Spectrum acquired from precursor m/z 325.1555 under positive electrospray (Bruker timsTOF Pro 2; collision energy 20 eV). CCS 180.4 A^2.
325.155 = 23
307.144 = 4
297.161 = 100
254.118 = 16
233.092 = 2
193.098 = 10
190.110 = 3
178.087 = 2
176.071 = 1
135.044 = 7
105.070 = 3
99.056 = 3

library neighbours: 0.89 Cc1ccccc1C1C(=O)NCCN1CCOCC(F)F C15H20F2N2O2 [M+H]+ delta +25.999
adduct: [M+H]+
formula: C19H20N2O3
neutral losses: CO (carbon monoxide) to 297.161
rdbe: 11
smiles: Cc1ccccc1C1C(=O)NCCN1Cc1ccc(C(=O)O)cc1
name: 4-{[2-(2-methylphenyl)-3-oxopiperazin-1-yl]methyl}benzoic acid
